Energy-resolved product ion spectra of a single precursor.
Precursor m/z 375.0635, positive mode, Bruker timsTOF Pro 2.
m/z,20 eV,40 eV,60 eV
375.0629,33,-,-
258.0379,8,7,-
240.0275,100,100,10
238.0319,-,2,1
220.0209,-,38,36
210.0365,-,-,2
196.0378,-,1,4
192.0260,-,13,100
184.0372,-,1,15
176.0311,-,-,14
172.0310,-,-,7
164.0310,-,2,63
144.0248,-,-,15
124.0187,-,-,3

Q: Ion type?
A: [M+H]+
Q: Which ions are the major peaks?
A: 220.0209 C11H4F2NO2+, 192.0260 C10H4F2NO+, 184.0372 C9H5F3N+, 176.0311 C10H4F2N+, 164.0310 C9H4F2N+
Q: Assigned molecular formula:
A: C15H13F3N2O4S
Q: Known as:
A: 4-[2-oxo-8-(trifluoromethyl)-1,2-dihydroquinoline-3-carbonyl]-1lambda6-thiomorpholine-1,1-dione
Q: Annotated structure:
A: O=C(c1cc2cccc(C(F)(F)F)c2[nH]c1=O)N1CCS(=O)(=O)CC1
